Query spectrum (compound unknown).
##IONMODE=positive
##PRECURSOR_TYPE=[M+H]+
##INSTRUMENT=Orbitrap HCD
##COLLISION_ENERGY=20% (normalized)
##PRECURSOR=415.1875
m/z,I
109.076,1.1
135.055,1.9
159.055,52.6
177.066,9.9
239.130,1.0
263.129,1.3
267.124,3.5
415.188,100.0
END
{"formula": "C23H22N6O2", "groups": "amide, benzene ring, imidazole, pyrazole", "smiles": "Cc1cc(NC(=O)c2nn(C)c3ccccc23)ccc1NC(=O)c1cnc2n1CCC2"}
